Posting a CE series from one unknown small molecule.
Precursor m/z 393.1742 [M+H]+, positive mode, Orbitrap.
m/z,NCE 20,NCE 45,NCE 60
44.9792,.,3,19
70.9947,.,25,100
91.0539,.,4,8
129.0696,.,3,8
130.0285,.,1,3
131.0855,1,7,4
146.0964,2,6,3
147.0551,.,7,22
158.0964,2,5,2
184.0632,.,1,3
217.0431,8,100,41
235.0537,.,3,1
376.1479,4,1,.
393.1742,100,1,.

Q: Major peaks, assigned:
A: 217.0431 C11H9N2OS+
Q: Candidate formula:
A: C22H24N4OS
Q: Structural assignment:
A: NCC1CN(Cc2csc(-c3ccc(C(N)=O)cc3)n2)CC1c1ccccc1
